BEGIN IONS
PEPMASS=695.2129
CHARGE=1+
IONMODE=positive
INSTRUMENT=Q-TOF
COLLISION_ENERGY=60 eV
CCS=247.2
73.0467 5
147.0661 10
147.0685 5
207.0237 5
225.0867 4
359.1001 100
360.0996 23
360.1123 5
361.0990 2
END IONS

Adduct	[2M+Na]+
Formula	C14H19F3N2O2S
Precursor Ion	C28H38F6N4NaO4S2+
Smiles	O=C(NCCc1cccs1)N1CCC(C(O)C(F)(F)F)CC1
